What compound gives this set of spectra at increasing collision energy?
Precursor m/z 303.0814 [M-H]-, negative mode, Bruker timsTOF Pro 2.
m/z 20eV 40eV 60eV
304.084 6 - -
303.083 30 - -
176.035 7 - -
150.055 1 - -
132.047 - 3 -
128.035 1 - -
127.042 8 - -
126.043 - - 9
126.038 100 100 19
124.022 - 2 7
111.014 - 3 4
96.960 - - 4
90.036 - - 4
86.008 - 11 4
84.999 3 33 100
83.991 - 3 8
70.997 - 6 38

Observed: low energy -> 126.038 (C6H8NS-) base peak; high energy -> 84.999 (C3H3NS-) base peak.
What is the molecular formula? C15H16N2O3S. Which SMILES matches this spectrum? CCc1nc(CC(=O)Nc2ccc(C)c(C(=O)O)c2)cs1.
